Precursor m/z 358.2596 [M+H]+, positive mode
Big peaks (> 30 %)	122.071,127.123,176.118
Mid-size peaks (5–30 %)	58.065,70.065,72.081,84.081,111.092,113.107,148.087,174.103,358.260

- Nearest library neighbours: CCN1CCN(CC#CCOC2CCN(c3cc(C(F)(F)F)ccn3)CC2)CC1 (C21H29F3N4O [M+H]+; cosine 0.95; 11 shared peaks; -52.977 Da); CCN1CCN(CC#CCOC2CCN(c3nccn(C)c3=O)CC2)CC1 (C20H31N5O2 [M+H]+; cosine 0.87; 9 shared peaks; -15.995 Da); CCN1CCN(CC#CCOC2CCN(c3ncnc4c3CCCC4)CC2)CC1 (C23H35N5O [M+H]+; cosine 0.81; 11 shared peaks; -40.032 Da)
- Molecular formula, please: C20H31N5O
- Report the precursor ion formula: C20H32N5O+
- Annotate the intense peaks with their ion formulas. 176.118 C10H14N3+, 127.123 C7H15N2+, 122.071 C6H8N3+
- Substructures: tertiary amine; piperidine; piperazine; alkyne
- Structure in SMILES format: C1CC(OCC#CCN2CCN(CC)CC2)CCN1c1cncc(C)n1
- Instrument: Orbitrap ID-X
- Collision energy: NCE 45
